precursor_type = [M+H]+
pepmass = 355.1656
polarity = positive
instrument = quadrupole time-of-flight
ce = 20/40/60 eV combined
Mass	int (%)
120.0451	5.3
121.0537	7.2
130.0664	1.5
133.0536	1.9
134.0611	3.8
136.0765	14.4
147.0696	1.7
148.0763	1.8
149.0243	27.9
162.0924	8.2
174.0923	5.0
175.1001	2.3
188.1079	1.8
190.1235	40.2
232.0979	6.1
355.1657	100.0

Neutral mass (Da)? 354.1580
Precursor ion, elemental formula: C20H23N2O4+
What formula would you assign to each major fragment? 190.1235 C12H16NO+; 149.0243 C8H5O3+; 136.0765 C8H10NO+
Can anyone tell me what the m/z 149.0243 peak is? C8H5O3+
The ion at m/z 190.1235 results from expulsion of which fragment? C8H7NO3
Composition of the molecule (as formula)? C20H22N2O4
Sum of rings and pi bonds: 11
Structure, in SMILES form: COc1ccccc1N1CCC(NC(=O)c2cccc3c2OCO3)CC1
